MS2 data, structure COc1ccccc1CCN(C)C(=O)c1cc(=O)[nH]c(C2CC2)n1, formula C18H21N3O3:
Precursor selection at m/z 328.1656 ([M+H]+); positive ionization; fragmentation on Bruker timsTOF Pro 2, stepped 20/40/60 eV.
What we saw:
TALL: [105.070 135.081 328.166]
MEDIUM: [77.039 79.054 103.055 120.057]
SHORT: [91.054]
Collision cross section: 170.1
